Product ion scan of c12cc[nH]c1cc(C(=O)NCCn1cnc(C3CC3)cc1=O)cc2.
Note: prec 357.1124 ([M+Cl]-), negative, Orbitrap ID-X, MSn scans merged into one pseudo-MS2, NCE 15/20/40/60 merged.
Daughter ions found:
high: 135.0561, 141.0458, 155.0611, 185.0718, 321.1354
